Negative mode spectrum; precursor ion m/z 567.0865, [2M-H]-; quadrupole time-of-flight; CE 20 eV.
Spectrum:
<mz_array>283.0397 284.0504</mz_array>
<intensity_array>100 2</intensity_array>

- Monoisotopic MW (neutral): 284.0467
- Molecular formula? C11H12N2O5S
- Any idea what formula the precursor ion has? C22H23N4O10S2-
- Degrees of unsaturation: 7
